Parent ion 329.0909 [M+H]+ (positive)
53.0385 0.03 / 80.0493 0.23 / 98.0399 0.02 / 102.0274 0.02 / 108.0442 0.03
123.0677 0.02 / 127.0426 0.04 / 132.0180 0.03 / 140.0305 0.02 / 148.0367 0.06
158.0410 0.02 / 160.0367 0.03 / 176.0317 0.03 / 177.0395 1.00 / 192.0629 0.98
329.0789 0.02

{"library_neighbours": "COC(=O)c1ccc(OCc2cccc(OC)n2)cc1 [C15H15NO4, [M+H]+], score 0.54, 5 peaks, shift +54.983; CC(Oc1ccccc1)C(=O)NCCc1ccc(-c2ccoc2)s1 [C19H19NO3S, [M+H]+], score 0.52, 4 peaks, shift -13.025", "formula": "C15H12F4N2O2", "smiles": "COc1ccc(C(F)(F)F)cc1NC(=O)Nc1ccccc1F", "instrument": "Orbitrap ID-X, MSn scans merged into one pseudo-MS2", "collision_energy": "stepped or merged NCE 20/30/40/60"}
